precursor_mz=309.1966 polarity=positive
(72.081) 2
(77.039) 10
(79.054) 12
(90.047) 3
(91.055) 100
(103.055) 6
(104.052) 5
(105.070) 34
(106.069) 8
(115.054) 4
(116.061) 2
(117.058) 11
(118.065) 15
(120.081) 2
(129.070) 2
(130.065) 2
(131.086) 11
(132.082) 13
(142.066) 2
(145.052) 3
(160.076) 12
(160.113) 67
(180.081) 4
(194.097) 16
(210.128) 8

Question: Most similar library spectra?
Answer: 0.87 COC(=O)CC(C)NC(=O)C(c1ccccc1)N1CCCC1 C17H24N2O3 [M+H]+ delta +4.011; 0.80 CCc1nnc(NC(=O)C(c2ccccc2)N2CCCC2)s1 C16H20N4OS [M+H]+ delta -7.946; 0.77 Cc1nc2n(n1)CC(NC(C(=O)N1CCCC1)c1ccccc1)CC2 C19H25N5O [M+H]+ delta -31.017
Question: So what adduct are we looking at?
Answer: [M+H]+
Question: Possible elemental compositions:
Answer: C12H26ClFN6 (+0.6 ppm), C20H24N2O (+1.5 ppm), C13H21FN8 (+6.5 ppm), C13H29N2O4P (+9.2 ppm); 17 CHNOPSFCl formulas within 10 ppm
Question: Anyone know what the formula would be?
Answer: C20H24N2O
Question: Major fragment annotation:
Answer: 194.097 C14H12N+, 160.113 C11H14N+, 118.065 C8H8N+, 105.070 C8H9+, 91.055 C7H7+
Question: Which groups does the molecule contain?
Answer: amide, tertiary amine, benzene ring, pyrrolidine
Question: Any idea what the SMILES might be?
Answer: Cc1cc(C)cc(NC(=O)C(c2ccccc2)N2CCCC2)c1
Question: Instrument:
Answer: Bruker timsTOF Pro 2
Question: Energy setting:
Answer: 60 eV
Question: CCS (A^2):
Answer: 173.1
